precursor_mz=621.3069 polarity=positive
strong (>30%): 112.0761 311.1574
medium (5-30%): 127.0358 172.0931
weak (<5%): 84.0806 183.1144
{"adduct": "[2M+H]+", "formula": "C16H20F2N2O2", "precursor_ion": "C32H41F4N4O4+", "groups": "amide; lactam; benzene ring; aryl fluoride", "smiles": "CCN(Cc1ccc(F)cc1F)C(=O)C1CCCC(=O)N1C", "instrument": "Bruker timsTOF Pro 2", "collision_energy": "40 eV", "ccs": "256.2"}
